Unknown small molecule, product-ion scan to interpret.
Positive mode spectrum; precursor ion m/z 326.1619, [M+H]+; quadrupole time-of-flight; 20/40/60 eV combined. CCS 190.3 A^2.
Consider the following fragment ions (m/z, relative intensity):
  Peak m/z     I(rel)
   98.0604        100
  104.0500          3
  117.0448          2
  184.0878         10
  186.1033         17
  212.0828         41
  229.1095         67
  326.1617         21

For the [M+H]+ case the neutral comes to 326.1619 - 1.0073 = 325.1546 Da.
Formula: C17H19N5O2, +2.3 ppm, RDBE 11 (one of 31 candidates at 10 ppm).
Fragment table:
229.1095 C12H13N4O+, loss of C5H7NO
212.0828 C12H10N3O+, loss of C5H10N2O
186.1033 C11H12N3+, loss of C6H8N2O2
184.0878 C11H10N3+, loss of C6H10N2O2
98.0604 C5H8NO+, loss of C12H12N4O
Verdict: CN1CC(NC(=O)c2ccc(-c3nc(C4CC4)n[nH]3)cc2)CC1=O (formula C17H19N5O2).
WARNING: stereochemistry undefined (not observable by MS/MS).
